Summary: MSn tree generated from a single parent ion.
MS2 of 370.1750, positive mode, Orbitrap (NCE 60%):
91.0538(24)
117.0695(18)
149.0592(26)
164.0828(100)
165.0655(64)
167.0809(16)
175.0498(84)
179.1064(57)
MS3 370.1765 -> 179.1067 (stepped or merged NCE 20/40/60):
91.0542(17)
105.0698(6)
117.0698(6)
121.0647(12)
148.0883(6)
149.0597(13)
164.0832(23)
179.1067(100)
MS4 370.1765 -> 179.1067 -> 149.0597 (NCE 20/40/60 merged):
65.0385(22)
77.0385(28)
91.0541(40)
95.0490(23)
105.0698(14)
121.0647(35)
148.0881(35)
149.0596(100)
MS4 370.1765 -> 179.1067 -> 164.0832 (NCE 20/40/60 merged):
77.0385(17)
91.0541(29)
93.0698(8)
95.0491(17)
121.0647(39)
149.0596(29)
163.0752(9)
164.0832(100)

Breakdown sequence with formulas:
C20H24N3O4+ -(C9H9N3O2)-> C11H15O2+ -(C2H6)-> C9H9O2+
C20H24N3O4+ -(C9H9N3O2)-> C11H15O2+ -(CH3)-> C10H12O2+
{"adduct": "[M+H]+", "formula": "C20H23N3O4", "smiles": "COc1cc(C)c(C(C)NC(=O)c2ccc3[nH]c(=O)n(C)c3c2)cc1OC"}
